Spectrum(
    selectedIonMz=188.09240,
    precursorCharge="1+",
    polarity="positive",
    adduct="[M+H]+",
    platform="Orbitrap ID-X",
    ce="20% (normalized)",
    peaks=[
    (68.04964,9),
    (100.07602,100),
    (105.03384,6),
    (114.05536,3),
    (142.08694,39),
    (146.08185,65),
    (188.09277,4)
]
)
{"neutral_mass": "187.0845", "precursor_ion": "C8H14NO4+", "fragments": "146.08185 C6H12NO3+; 142.08694 C7H12NO2+; 100.07602 C5H10NO+; 68.04964 C4H6N+", "neutral_losses": "C2H2O (ketene) to 146.08185, CH2O2 (formic acid (or H2O + CO)) to 142.08694", "formula": "C8H13NO4", "rdbe": "3", "groups": "carboxylic acid; amide; methoxy; pyrrolidine", "name": "(2R,4S)-1-acetyl-4-methoxypyrrolidine-2-carboxylic acid", "smiles": "COC1CC(C(=O)O)N(C(C)=O)C1"}
